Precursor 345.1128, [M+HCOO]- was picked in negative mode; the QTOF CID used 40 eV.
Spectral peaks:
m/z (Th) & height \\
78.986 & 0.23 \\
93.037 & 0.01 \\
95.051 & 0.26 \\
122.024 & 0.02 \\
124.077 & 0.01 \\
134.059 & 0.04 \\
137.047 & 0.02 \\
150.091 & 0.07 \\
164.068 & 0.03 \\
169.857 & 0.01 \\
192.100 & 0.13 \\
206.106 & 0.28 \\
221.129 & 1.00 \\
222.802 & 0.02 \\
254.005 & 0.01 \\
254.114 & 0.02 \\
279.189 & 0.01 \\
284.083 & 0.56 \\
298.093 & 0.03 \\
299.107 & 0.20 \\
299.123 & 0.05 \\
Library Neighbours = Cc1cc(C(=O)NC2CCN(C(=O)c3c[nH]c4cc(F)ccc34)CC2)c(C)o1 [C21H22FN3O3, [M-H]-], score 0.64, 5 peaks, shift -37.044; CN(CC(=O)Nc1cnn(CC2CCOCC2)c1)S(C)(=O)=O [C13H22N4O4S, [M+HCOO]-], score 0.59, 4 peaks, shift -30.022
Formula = C13H20N2O4S
Smiles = Cc1cc(C(=O)NC2CCN(S(C)(=O)=O)CC2)c(C)o1
